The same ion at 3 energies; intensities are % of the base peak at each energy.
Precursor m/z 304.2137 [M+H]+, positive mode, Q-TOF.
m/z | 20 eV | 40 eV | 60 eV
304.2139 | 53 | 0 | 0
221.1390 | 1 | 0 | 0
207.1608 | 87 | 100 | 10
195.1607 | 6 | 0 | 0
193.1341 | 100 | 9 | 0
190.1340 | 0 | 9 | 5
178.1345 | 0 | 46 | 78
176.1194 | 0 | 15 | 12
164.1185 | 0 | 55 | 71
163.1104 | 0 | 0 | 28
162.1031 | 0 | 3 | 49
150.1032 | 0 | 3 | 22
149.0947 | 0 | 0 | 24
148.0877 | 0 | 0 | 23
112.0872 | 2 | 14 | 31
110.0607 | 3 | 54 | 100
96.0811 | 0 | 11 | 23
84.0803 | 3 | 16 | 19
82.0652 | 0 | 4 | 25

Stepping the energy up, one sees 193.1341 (C11H17N2O+) lose its lead to 110.0607 (C6H8NO+).
Question: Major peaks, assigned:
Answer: 207.1608 C11H19N4+; 193.1341 C11H17N2O+; 178.1345 C10H16N3+; 176.1194 C10H14N3+; 164.1185 C9H14N3+; 162.1031 C9H12N3+; 150.1032 C8H12N3+; 148.0877 C8H10N3+
Question: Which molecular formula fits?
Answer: C16H25N5O
Question: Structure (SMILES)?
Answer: Cc1nc(CN2CCCCC2c2n[nH]c(C(C)C)n2)oc1C
